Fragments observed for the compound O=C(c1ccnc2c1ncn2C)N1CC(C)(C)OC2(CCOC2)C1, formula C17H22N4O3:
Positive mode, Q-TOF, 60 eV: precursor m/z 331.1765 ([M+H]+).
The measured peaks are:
132.0564	100
160.0520	14
105.0458	11
91.0297	8
150.0672	7
78.0346	3
117.0330	2
